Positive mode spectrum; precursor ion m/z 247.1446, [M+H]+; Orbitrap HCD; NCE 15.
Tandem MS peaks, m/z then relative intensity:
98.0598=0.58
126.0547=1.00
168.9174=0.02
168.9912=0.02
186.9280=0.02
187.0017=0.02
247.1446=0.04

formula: C14H18N2O2
fragments: 126.0547 C6H8NO2+; 98.0598 C5H8NO+
rdbe: 7
class: Organic acids and derivatives > Carboxylic acids and derivatives > Amino acids, peptides, and analogues
smiles: Cc1cccc(C)c1NC(=O)CN1CCCC1=O
name: Nefiracetam
